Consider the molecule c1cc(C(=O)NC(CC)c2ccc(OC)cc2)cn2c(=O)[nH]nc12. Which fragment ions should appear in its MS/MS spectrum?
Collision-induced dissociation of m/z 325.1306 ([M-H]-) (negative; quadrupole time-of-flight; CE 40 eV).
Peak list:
>30% | 91.0313 134.0355 [C6H4N3O-] 325.1341
5-30% | 78.0357 120.0466 133.0291 225.0648
